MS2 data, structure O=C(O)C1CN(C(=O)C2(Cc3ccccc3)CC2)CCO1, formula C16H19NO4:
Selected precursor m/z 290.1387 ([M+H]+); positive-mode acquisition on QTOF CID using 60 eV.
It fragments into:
77.0390(3) (C6H5+), 86.0600(2) (C4H8NO+), 91.0548(100) (C7H7+), 103.0549(8) (C8H7+), 115.0548(21) (C9H7+), 116.0623(20) (C9H8+), 117.0700(3) (C9H9+), 128.0628(6) (C10H8+), 129.0700(8) (C10H9+), 131.0860(4) (C10H11+)
Ion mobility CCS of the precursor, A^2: 160.4
